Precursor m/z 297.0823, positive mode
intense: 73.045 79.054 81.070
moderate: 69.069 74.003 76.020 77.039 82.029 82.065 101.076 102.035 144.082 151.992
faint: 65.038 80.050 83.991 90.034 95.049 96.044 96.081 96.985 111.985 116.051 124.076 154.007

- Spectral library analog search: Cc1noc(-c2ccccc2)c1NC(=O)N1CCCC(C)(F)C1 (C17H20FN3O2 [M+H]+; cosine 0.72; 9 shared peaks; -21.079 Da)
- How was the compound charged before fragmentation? [M+H]+
- what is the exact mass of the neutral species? 296.0743
- Which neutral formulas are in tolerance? C12H13FN4O2S (+2.4 ppm), C9H17ClF4N2S (+4.4 ppm), C13H22Cl2OS (-6.1 ppm), C11H17FO6S (+6.9 ppm); 51 CHNOPSFCl formulas within 10 ppm
- Elemental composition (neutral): C12H13FN4O2S
- Major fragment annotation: 144.082 C7H11FNO+, 82.065 C5H8N+, 82.029 C4H4NO+, 81.070 C6H9+, 79.054 C6H7+, 77.039 C6H5+, 73.045 C4H6F+, 69.069 C5H9+
- Inferred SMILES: O=C(c1nnc(-c2cscn2)o1)N1CCC(C)(F)CC1
- Instrument: Bruker timsTOF Pro 2
- Which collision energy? 60 eV
- Collision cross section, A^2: 168.2
